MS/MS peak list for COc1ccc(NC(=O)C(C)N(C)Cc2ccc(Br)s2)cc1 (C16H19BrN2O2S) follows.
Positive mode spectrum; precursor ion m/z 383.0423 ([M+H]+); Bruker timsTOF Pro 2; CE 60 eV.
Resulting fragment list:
major, > 30 %: m/z 96.003 [C5H4S+]; 174.922 [C5H4BrS+]
moderate, 5–30 %: m/z 69.987; 94.995 [C5H3S+]
minor, ≤ 5 %: m/z 68.979; 136.076 [C8H10NO+]
Ion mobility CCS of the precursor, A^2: 181.5
